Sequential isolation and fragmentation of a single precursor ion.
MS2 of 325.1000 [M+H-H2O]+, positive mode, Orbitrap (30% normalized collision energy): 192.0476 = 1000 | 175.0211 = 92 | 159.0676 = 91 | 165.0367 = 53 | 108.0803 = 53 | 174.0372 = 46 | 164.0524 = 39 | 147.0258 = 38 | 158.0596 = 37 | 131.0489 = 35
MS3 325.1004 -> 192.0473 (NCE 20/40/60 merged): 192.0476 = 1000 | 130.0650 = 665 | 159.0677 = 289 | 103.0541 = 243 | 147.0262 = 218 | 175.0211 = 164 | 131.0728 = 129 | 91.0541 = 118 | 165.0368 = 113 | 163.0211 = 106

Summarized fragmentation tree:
C18H17N2O2S+ -(C8H7NO)-> C10H10NOS+
1. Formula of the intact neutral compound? C18H18N2O3S
2. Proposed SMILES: Cc1ccccc1NC(=O)NCC(O)c1ccc(-c2ccco2)s1
